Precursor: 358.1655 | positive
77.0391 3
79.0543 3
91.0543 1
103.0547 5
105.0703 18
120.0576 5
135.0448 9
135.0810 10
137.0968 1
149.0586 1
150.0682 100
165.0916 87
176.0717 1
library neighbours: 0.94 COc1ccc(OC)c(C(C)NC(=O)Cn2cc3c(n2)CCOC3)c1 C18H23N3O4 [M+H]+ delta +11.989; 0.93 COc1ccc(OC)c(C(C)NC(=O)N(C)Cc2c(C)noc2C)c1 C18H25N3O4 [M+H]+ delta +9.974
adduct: [M+H]+
formula: C20H23NO5
smiles: c1cc(C(=O)O)ccc1CCC(=O)NC(C)c1cc(OC)ccc1OC
instrument: Bruker timsTOF Pro 2
collision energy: 40 eV
ccs: 178.1
